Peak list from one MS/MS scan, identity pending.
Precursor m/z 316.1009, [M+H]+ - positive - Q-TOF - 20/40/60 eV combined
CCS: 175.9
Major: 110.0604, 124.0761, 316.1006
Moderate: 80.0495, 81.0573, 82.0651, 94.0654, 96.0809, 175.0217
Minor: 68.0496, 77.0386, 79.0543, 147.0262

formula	C17H17NO3S
smiles	CC(C)c1cnc(CS(=O)(=O)c2ccc3ccccc3c2)o1
